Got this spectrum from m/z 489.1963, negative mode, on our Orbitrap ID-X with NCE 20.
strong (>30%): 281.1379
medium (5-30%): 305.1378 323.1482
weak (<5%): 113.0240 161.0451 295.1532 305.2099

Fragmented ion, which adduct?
[M+HCOO]-
Give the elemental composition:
C21H32O10
Putative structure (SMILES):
CC(C=CC1(O)C2(C)COC1(C)CC(O)C2)=CC(=O)OC1OC(CO)C(O)C(O)C1O
